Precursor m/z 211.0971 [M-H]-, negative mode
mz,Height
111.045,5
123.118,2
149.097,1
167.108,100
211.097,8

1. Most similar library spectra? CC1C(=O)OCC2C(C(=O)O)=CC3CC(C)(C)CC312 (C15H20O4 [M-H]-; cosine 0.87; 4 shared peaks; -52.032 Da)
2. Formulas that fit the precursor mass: C11H16O4 (-2.3 ppm), C5H17N4O3P (+2.6 ppm), C12H17FS (+4.1 ppm); 5 CHNOPSFCl formulas within 5 ppm
3. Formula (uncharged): C11H16O4
4. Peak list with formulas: 167.108 C10H15O2-; 111.045 C6H7O2-
5. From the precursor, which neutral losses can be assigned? CO2 (carbon dioxide) to 167.108
6. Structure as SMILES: CC(=CC(=O)O)C=C(C)CC(C)C(=O)O
7. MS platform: Orbitrap ID-X
8. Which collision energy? NCE 15/20/60 merged
